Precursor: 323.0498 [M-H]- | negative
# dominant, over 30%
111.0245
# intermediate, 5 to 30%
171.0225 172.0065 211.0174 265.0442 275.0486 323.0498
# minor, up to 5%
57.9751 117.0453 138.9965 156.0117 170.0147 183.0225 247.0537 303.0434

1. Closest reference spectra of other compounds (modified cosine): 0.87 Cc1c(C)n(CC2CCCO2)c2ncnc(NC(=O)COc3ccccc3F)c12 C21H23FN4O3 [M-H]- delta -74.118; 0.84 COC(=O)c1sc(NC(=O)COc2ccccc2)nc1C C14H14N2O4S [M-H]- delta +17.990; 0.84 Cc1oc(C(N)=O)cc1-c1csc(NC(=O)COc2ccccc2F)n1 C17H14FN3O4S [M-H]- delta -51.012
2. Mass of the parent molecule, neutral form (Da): 324.0580
3. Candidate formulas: C15H14F2N2S2 (+1.3 ppm), C14H13FN2O4S (-2.9 ppm), C14H10F2N2O5 (+4.0 ppm), C14H10F6O2 (-4.4 ppm); 46 CHNOPSFCl formulas within 5 ppm
4. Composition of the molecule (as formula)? C14H13FN2O4S
5. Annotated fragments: 275.0486 C13H11N2O3S-; 265.0442 C12H10FN2O2S-; 211.0174 C8H7N2O3S-
6. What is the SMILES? COC(=O)c1sc(NC(=O)COc2ccccc2F)nc1C
7. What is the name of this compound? methyl 2-{[(2-fluorophenoxy)acetyl]amino}-4-methyl-1,3-thiazole-5-carboxylate
8. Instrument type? Orbitrap ID-X
9. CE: NCE 30
